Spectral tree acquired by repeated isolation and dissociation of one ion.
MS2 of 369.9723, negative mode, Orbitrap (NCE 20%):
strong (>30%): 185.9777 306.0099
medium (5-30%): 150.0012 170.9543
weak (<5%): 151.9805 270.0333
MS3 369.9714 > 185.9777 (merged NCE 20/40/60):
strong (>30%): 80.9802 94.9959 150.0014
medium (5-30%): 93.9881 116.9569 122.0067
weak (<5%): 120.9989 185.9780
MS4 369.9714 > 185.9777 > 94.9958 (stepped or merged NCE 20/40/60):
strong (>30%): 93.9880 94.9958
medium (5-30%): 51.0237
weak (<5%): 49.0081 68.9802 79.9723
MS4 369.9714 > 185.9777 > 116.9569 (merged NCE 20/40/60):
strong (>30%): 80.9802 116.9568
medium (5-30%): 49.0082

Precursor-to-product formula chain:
C13H9ClN3O4S2- -(C6H4N2O3S)-> C7H5ClNOS- -(C3H3NO)-> C4H2ClS-
Q: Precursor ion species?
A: [M-H]-
Q: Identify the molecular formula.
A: C13H10ClN3O4S2
Q: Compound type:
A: Carboxylic acids and derivatives / Amino acids, peptides, and analogues
Q: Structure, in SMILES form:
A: CN1C(C(=O)Nc2ccccn2)=C(O)c2sc(Cl)cc2S1(=O)=O
Q: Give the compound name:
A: Lornoxicam
